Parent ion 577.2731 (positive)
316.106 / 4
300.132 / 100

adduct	[2M+Na]+
formula	C14H19N3O3
instrument	Bruker timsTOF Pro 2
collision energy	20 eV
ccs	227.4
